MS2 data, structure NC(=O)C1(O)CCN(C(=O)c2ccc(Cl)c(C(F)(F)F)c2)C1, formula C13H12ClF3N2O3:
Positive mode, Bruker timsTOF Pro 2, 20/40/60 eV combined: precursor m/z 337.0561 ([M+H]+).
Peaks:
144.0185 [3] [C7H3F3+]
178.9875 [59] [C7H3ClF3+]
206.9826 [100] [C8H3ClF3O+]
292.0351 [11] [C12H10ClF3NO2+]
337.0565 [36] [C13H13ClF3N2O3+]
CCS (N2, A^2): 170.7
